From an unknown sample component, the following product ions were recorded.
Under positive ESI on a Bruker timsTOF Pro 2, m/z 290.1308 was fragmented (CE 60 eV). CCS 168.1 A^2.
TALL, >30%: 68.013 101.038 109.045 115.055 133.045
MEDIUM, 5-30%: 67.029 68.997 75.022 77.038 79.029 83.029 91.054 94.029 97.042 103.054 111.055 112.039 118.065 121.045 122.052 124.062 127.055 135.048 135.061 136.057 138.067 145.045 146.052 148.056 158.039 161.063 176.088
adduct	[M+H]+
neutral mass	289.1227
precursor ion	C15H17FN3O2+
formula	C15H16FN3O2
smiles	Cc1nc(O)cc(N2CCOC(c3ccccc3F)C2)n1
name	6-[2-(2-fluorophenyl)morpholin-4-yl]-2-methylpyrimidin-4-ol
